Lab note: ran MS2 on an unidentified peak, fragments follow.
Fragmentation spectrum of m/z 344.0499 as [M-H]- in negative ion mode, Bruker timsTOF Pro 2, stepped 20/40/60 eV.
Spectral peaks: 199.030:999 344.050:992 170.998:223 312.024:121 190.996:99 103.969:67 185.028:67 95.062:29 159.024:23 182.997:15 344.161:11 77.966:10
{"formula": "C11H15N5O4S2", "groups": "ester, methoxy, sulfonamide, pyrazole", "smiles": "CCn1cc(S(=O)(=O)Nc2nnc(CCC(=O)OC)s2)cn1"}
